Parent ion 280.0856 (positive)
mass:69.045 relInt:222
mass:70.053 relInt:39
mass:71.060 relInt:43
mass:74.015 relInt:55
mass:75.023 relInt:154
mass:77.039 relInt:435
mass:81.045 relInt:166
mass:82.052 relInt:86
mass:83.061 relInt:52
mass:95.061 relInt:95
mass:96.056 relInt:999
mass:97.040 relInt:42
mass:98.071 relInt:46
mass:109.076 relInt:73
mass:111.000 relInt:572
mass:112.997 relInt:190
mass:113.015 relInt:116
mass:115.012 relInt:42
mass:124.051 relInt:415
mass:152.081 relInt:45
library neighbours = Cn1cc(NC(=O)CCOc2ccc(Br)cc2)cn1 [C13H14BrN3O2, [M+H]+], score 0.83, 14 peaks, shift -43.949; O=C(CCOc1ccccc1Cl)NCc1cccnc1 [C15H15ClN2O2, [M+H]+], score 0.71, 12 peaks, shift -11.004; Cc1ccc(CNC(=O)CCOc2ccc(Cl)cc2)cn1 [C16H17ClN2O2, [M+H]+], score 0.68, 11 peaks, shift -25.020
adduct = [M+H]+
neutral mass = 279.0775
formula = C13H14ClN3O2
fragments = 124.051 C5H6N3O+; 113.015 C6H6Cl+; 111.000 C6H4Cl+; 96.056 C4H6N3+; 81.045 C4H5N2+; 77.039 C6H5+; 75.023 C6H3+; 69.045 C3H5N2+
diagnostic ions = 77.039 = phenyl
name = 3-(2-chlorophenoxy)-N-(1-methyl-1H-pyrazol-4-yl)propanamide
smiles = Cn1cc(NC(=O)CCOc2ccccc2Cl)cn1
instrument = Bruker timsTOF Pro 2
collision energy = 60 eV
ccs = 165.2
